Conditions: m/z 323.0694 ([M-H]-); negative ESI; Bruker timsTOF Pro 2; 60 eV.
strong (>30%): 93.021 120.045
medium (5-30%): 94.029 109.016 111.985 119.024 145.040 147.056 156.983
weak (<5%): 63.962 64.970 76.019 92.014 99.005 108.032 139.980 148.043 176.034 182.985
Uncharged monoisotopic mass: 324.0755
Parent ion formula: C12H14F3N2O3S-
For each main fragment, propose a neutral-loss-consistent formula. 156.983 C5H3NO3S-, 148.043 C5H10NO2S-, 94.029 C5H4NO-, 93.021 C5H3NO-, 92.014 C5H2NO-
Formula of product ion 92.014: C5H2NO-
Loss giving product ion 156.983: C7H11F3N
Which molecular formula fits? C12H15F3N2O3S
Compute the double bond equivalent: 5
Functional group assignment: sulfonamide, pyridine, trifluoromethyl
Compound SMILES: O=S(=O)(NC1CCCC1)c1ccc(OCC(F)(F)F)nc1
